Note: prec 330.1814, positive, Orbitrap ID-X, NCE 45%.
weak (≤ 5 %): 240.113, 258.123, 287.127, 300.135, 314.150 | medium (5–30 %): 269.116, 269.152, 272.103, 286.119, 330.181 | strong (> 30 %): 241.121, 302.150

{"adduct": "[M+H]+", "formula": "C18H23N3O3", "smiles": "COc1cc(Nc2cc(C3CCC3)nc(C)n2)cc(OC)c1OC"}
